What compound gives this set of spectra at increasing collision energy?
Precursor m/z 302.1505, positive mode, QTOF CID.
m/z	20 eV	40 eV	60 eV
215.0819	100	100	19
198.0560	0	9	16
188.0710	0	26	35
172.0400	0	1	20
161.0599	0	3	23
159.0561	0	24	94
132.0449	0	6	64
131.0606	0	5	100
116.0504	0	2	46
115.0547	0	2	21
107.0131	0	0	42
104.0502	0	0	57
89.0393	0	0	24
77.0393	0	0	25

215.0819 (C12H11N2O2+) is most intense at low collision energy but is overtaken by 131.0606 (C8H7N2+) at high collision energy.
Question: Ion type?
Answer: [M+H]+
Question: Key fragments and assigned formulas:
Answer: 215.0819 C12H11N2O2+, 198.0560 C12H8NO2+, 172.0400 C10H6NO2+, 159.0561 C9H7N2O+, 131.0606 C8H7N2+, 107.0131 C6H3O2+, 89.0393 C7H5+, 77.0393 C6H5+
Question: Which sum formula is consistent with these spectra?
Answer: C16H19N3O3
Question: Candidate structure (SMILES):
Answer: OC1CCN(Cc2c[nH]nc2-c2ccc3c(c2)OCCO3)C1
